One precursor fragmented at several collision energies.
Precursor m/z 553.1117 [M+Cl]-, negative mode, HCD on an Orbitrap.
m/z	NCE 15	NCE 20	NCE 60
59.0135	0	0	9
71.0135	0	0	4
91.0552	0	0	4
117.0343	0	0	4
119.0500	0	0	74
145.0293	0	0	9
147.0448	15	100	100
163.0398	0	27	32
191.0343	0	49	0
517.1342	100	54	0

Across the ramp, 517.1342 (C25H25O12-) is the base peak at the low end and 147.0448 (C9H7O2-) at the high end.
- Fragmentation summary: 517.1342 C25H25O12-, 191.0343 C10H7O4-, 163.0398 C9H7O3-, 147.0448 C9H7O2-, 119.0500 C8H7O-
- Formula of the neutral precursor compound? C25H26O12
- Where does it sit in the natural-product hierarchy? Terpenoids / Monoterpenoids / Iridoids monoterpenoids
- Annotation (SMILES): C1(O)C(O)C(CO)OC(OC2OC=C3C(=O)OC4C=C(COC(=O)C=Cc5ccc(O)cc5)C2C34)C1O
- Exam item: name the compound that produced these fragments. 10-O-Coumaroyl-10-O-deacetylasperuloside
- Has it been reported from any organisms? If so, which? Daphniphyllum himalense, Daphniphyllum himalaense, Daphniphyllum angustifolium
